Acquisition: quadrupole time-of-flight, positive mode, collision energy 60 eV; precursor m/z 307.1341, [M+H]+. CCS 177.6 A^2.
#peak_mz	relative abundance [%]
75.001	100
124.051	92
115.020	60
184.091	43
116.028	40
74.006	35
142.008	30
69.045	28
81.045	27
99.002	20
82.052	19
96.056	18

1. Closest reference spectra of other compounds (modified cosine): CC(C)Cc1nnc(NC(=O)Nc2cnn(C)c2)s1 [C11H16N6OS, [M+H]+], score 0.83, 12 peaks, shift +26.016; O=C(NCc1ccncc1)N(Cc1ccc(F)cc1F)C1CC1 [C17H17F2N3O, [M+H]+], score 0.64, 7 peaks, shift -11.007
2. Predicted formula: C13H18N6OS
3. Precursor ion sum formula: C13H19N6OS+
4. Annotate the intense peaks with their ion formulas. 184.091 C8H14N3S+; 142.008 C4H4N3OS+; 124.051 C5H6N3O+; 116.028 C3H6N3S+; 69.045 C3H5N2+
5. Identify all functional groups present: urea; pyrazole
6. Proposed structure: Cn1cc(NC(=O)Nc2nnc(CC3CCCC3)s2)cn1
